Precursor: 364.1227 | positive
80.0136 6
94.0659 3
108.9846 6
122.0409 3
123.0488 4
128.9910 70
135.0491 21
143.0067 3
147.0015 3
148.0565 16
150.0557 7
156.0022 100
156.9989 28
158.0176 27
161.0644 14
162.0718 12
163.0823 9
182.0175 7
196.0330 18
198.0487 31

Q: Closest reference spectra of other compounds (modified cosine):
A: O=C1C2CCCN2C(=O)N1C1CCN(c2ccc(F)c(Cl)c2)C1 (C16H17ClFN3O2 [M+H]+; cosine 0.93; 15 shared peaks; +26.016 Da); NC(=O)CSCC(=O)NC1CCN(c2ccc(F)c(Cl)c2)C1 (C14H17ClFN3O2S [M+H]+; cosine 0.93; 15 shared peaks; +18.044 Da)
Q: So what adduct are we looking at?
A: [M+H]+
Q: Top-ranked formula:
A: C18H19ClFN3O2
Q: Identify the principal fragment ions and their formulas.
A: 198.0487 C10H10ClFN+, 196.0330 C10H8ClFN+, 161.0644 C10H8FN+, 158.0176 C7H6ClFN+, 156.0022 C7H4ClFN+, 148.0565 C9H7FN+, 135.0491 C8H6FN+, 128.9910 C6H3ClF+
Q: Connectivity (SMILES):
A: N1(c2ccc(F)c(Cl)c2)CCC(NC(=O)c2onc3c2CCCC3)C1
Q: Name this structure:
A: N-[1-(3-chloro-4-fluorophenyl)pyrrolidin-3-yl]-4,5,6,7-tetrahydro-2,1-benzoxazole-3-carboxamide
Q: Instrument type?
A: Bruker timsTOF Pro 2
Q: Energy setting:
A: 60 eV
Q: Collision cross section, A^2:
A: 189.7
